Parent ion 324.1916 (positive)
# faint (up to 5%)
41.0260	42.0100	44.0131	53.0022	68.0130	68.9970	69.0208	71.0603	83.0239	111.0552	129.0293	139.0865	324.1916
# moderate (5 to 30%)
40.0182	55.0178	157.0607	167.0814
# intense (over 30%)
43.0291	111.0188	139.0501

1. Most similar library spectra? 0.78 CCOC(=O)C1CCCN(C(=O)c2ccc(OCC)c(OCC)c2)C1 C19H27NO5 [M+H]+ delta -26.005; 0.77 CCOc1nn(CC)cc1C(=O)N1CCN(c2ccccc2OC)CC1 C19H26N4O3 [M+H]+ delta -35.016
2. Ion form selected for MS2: [M+H]+
3. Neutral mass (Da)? 323.1845
4. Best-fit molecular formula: C16H25N3O4
5. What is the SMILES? C1CN(C(=O)c2cn(CC)nc2OCC)CCC1C(=O)OCC
6. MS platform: Orbitrap ID-X, MSn scans merged into one pseudo-MS2
7. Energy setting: merged NCE 20/30/40/60
